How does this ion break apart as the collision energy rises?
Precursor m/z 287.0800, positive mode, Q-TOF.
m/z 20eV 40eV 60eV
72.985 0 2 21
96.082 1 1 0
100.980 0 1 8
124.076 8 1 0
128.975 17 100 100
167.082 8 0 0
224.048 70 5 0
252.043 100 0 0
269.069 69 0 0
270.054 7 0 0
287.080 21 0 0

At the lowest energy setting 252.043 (C12H11ClNO3+) is the base peak; at the highest, 128.975 (C5H2ClO2+) is.
Q: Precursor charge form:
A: [M+H]+
Q: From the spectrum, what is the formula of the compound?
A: C12H15ClN2O4
Q: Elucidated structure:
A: NC(=O)CC1(O)CCCN(C(=O)c2ccc(Cl)o2)C1
